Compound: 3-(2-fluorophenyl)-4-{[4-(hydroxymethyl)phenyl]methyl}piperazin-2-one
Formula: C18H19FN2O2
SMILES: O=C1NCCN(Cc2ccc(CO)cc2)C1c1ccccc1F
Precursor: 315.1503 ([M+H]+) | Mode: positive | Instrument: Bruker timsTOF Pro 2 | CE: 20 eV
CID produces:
(91.055,3)  (93.071,10)  (121.066,100)  (193.078,7)  (195.094,12)  (287.156,22)  (315.151,18)
CCS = 174.0
